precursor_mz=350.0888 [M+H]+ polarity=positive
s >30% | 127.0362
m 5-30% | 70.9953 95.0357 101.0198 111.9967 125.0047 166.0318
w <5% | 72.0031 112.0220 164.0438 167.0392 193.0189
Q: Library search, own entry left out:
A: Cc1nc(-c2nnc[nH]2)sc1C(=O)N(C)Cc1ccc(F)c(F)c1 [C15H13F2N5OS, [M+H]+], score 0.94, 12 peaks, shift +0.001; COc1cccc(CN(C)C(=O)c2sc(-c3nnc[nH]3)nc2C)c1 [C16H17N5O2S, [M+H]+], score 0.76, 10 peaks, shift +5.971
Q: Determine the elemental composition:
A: C15H13F2N5OS
Q: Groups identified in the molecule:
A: amide; benzene ring; thiazole; aryl fluoride
Q: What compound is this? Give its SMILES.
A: Cc1nc(-c2nnc[nH]2)sc1C(=O)N(C)Cc1ccc(F)cc1F
Q: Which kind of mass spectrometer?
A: Bruker timsTOF Pro 2
Q: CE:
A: 60 eV
Q: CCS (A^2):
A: 178.3
